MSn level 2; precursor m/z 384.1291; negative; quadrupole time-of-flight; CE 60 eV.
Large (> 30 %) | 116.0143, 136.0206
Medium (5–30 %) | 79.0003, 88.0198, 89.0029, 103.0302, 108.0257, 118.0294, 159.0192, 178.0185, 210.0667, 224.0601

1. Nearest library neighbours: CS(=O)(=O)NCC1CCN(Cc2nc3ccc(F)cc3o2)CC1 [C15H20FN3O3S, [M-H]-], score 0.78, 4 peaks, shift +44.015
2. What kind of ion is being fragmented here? [M-H]-
3. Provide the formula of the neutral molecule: C16H18F3N5O3
4. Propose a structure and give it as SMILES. COCc1nc2n(n1)CC(NC(=O)c1cccnc1OCC(F)(F)F)CC2
